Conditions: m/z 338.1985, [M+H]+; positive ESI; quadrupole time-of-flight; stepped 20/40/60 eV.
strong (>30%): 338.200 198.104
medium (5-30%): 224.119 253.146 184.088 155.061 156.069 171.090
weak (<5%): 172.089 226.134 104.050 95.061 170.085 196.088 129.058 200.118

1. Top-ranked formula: C19H23N5O
2. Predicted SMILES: O=C(CN1CCN(c2ccnc(-c3ccccc3)n2)CC1)NC1CC1
